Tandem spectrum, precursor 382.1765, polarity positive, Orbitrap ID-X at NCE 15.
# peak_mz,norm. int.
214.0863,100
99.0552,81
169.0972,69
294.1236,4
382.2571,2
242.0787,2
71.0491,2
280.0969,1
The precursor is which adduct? [M+H]+. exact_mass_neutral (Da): 381.1689. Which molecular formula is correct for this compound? C21H23N3O4. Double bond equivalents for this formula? 12. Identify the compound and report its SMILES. COc1cc2c(cc1NC(=O)CC(C)=NNC(=O)C(C)C)oc1ccccc12.
